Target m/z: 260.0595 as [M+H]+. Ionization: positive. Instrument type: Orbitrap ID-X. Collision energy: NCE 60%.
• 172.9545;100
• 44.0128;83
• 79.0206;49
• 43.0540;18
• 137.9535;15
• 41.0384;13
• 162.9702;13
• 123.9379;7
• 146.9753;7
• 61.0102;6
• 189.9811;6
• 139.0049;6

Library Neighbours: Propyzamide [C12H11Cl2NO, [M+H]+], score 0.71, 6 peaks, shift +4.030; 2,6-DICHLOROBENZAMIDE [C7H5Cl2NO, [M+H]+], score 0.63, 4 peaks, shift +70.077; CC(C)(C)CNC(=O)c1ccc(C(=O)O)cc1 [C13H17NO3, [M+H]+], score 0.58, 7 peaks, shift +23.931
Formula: C12H15Cl2NO
Class: Benzoic acids and derivatives
Groups: amide; benzene ring; aryl chloride
Smiles: CCCC(C)NC(=O)c1ccc(Cl)c(Cl)c1
